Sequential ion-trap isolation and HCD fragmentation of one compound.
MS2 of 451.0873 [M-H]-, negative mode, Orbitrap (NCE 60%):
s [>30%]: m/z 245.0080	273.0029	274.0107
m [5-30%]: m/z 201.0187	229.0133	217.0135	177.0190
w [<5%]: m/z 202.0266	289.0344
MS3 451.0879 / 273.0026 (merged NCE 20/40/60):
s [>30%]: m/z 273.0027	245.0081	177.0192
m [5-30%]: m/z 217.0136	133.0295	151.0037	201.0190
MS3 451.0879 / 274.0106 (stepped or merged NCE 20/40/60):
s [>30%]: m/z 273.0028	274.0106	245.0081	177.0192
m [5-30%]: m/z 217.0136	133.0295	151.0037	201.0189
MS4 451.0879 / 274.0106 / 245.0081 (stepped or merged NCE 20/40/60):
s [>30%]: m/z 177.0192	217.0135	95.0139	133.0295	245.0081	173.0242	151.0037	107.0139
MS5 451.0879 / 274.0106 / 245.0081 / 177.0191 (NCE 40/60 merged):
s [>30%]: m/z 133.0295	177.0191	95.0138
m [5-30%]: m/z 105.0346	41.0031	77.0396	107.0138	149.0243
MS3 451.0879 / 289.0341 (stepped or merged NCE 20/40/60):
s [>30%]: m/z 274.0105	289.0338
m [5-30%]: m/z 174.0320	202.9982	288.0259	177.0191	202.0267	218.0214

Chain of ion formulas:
C20H19O12-, minus C7H14O5 gives C13H5O7-
C20H19O12-, minus C7H13O5 gives C13H6O7-, minus CHO gives C12H5O6-
C20H19O12-, minus C6H10O5 gives C14H9O7-
Q: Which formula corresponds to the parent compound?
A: C20H20O12
Q: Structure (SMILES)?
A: COc1c(OC2OC(CO)C(O)C(O)C2O)cc(O)c2c(=O)c3c(O)ccc(O)c3oc12
